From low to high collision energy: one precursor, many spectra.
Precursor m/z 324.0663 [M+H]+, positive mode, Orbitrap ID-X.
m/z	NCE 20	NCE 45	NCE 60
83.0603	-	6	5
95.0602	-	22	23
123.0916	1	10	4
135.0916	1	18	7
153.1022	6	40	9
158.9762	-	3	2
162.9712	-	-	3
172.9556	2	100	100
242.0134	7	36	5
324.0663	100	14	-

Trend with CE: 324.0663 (C15H16Cl2N3O+) dominant early, 172.9556 (C7H3Cl2O+) dominant late.
FRAGMENTS: 242.0134 C11H10Cl2NO+; 172.9556 C7H3Cl2O+; 135.0916 C8H11N2+; 95.0602 C5H7N2+
FORMULA: C15H15Cl2N3O
SMILES: Cc1cnn(CC2CN(C(=O)c3cc(Cl)cc(Cl)c3)C2)c1
